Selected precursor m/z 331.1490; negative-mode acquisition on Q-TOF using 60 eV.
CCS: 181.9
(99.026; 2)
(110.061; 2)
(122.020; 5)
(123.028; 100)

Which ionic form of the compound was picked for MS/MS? [M-H]-
Formulas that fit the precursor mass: C18H24N2O2S (+1.3 ppm), C10H20N8O5 (+1.8 ppm), C17H26ClFO3 (+2.5 ppm), C23H21FO (-4.1 ppm), C17H29ClO2S (-4.2 ppm); 52 CHNOPSFCl formulas within 10 ppm
Neutral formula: C18H24N2O2S
Assigned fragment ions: 123.028 C7H7S-; 122.020 C7H6S-
What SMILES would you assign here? Cc1ccc(SC2(C(=O)NC3CCC(=O)NC3)CCCC2)cc1
